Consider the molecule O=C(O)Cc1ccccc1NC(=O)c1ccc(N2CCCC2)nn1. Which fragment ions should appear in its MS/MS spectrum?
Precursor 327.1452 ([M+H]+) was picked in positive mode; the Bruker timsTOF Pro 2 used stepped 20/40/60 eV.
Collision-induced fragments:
<pre>
(77.039, 6)
(78.034, 6)
(81.045, 3)
(91.055, 4)
(92.052, 3)
(94.065, 3)
(104.050, 5)
(108.056, 2)
(120.081, 29)
(131.061, 8)
(148.076, 27)
(176.082, 100)
(194.093, 6)
(309.135, 5)
(327.146, 37)
</pre>
Collision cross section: 178.9
